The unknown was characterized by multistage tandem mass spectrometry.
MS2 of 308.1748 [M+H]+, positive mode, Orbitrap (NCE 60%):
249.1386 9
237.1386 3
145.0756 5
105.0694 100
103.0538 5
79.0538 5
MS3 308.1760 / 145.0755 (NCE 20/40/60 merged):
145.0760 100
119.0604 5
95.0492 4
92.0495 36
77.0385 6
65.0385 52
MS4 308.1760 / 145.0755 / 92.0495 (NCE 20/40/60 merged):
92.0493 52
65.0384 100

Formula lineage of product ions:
C19H22N3O+, minus C10H13NO gives C9H9N2+, minus C3H3N gives C6H6N+
Assigned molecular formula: C19H21N3O
Suggested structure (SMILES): CC(=O)NCCc1nc2ccccc2n1CCc1ccccc1
